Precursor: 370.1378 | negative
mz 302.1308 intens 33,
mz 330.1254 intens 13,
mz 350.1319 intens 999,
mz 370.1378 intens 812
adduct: [M-H]-
formula: C17H20F3N3O3
groups: amide; benzene ring; imidazole; trifluoromethyl
smiles: C1COCC1CN(CC)C(=O)c1ccc2c(c1)[nH]c(=O)n2CC(F)(F)F
instrument: Bruker timsTOF Pro 2
collision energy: 20 eV
ccs: 187.8
